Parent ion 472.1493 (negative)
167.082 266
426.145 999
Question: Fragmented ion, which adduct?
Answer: [M+HCOO]-
Question: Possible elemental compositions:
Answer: C16H29NO10S (-0.3 ppm), C20H21F4N3O3 (-1.9 ppm), C13H21F4N9OS (-3.5 ppm); 89 CHNOPSFCl formulas within 5 ppm
Question: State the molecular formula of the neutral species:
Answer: C20H21F4N3O3
Question: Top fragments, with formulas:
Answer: 426.145 C20H20F4N3O3-, 167.082 C8H11N2O2-
Question: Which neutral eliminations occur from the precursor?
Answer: CH2O2 (formic acid from the adduct) to 426.145
Question: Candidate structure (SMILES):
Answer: O=C(NCC1(c2cc(F)cc(C(F)(F)F)c2)CC1)Nc1cc(C2CCOCC2)on1
Question: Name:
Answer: 3-({1-[3-fluoro-5-(trifluoromethyl)phenyl]cyclopropyl}methyl)-1-[5-(oxan-4-yl)-1,2-oxazol-3-yl]urea
Question: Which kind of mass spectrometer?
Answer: Orbitrap ID-X
Question: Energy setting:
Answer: NCE 15%
